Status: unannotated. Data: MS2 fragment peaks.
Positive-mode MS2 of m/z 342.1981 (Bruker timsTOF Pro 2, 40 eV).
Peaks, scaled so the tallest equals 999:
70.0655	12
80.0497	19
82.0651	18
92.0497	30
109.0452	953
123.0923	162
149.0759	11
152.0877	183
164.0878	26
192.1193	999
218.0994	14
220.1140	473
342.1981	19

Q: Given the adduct [M+H]+, what is the neutral mass? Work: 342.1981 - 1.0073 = 341.1908 Da.
Note: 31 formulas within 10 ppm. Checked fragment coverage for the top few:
C20H24FN3O +1.4 ppm, 99%
C17H25F2N3O2 -1.9 ppm, 100%
C18H29FNO2P -3.4 ppm, 94%
C17H28FN3OS -8.5 ppm, 99%
Tie-break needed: C20H24FN3O = C17H25F2N3O2 on fragment coverage. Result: C20H24FN3O (+1.4 ppm, RDBE 10).
Interpreting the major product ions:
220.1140 C13H15FNO+, loss of C7H10N2
192.1193 C12H15FN+, loss of C8H10N2O
152.0877 C9H11FN+, loss of C11H14N2O
109.0452 C7H6F+, loss of C13H19N3O; fluorobenzyl
92.0497 C6H6N+, loss of C14H19FN2O
Substructure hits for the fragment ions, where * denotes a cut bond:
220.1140 *C(=O)C1CCCN(Cc2cccc(F)c2)C1
192.1193 *C1CCCN(Cc2cccc(F)c2)C1
109.0452 *Cc1cccc(F)c1
92.0497 *Cc1ccccn1
Structure: CN(Cc1ccccn1)C(=O)C1CCCN(Cc2cccc(F)c2)C1 (C20H24FN3O).
